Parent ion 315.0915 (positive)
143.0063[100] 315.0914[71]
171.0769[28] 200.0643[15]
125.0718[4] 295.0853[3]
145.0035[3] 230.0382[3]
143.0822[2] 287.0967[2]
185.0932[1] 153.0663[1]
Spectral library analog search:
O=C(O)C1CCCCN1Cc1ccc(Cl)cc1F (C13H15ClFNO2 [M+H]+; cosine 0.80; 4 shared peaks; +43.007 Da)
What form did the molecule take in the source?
[M+H]+
Which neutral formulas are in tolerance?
C10H18O11 (-2.2 ppm), C14H16ClFN2O3 (+2.8 ppm), C11H14N4O7 (-6.4 ppm), C7H10F4N8O2 (-6.6 ppm), C11H16F2O8 (+9.2 ppm); 63 CHNOPSFCl formulas within 10 ppm
Formula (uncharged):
C14H16ClFN2O3
What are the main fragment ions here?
200.0643 C10H12ClFN+; 171.0769 C7H11N2O3+; 143.0063 C7H5ClF+
Please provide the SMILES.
c1c(F)ccc(CN(C)C2CCN(CC(=O)O)C2=O)c1Cl
Which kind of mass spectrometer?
Bruker timsTOF Pro 2
CE:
20 eV
CCS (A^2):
167.3
